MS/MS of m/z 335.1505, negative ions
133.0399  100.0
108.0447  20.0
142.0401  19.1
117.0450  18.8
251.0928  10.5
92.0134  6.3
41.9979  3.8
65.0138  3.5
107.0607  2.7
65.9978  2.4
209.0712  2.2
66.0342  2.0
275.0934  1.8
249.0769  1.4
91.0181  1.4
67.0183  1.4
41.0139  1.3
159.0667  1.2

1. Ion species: [M-H]-
2. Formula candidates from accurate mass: C19H20N4O2 (-2.5 ppm), C11H22ClFN8O (-3.4 ppm), C13H25ClF4N2O (-4.1 ppm), C16H29FO2S2 (-4.5 ppm); 22 CHNOPSFCl formulas within 5 ppm
3. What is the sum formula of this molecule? C19H20N4O2
4. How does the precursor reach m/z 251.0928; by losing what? C5H8O
5. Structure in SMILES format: Oc1cccc(Nc2nc(NCC3CCCO3)c3ccccc3n2)c1
6. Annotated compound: GNF-Pf-2034
7. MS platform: Orbitrap ID-X
8. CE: NCE 60
